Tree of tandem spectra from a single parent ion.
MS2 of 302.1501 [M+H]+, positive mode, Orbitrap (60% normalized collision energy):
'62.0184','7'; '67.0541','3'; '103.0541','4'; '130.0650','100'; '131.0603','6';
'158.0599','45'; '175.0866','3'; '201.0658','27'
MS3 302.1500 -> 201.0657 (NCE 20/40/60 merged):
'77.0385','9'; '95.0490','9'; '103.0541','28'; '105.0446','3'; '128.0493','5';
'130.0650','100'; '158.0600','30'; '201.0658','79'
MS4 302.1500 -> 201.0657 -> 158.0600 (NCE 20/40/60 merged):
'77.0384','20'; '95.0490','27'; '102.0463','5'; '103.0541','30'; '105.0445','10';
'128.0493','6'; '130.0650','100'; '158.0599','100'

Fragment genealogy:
C16H20N3O3+ -(C5H11NO)-> C11H9N2O2+ -(CHNO)-> C10H8NO+
formula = C16H19N3O3
smiles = O=C(NCc1cccnc1-c1ccco1)NC1CCOCC1
